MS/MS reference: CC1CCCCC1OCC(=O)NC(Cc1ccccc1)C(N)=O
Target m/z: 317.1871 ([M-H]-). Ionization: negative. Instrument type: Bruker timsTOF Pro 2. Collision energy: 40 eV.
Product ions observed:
'170.118' '813' C9H16NO2-
'146.061' '420' C9H8NO-
'118.067' '34' C8H8N-
'116.049' '28' C8H6N-
'74.025' '1000' C2H4NO2-
'71.025' '87' C2H3N2O-
